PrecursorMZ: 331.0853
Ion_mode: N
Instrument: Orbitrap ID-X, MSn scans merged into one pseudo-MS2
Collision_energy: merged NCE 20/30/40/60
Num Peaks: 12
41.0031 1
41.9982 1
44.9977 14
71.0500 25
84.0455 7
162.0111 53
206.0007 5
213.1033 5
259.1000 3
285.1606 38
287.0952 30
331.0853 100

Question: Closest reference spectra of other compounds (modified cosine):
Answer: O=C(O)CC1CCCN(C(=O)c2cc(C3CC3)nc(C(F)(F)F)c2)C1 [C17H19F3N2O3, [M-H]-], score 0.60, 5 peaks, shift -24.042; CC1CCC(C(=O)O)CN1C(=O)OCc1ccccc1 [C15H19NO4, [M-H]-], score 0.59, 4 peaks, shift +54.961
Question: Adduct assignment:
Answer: [M-H]-
Question: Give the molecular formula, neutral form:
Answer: C17H17ClN2O3
Question: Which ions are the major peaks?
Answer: 287.0952 C16H16ClN2O-, 162.0111 C9H5ClN-, 84.0455 C4H6NO-, 71.0500 C4H7O-, 44.9977 CHO2-
Question: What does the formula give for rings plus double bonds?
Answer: 10
Question: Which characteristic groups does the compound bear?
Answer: carboxylic acid; amide; benzene ring; pyridine; piperidine; aryl chloride
Question: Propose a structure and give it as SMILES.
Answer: CC1(C(=O)O)CCCN(C(=O)c2ccc(Cl)c3cccnc23)C1
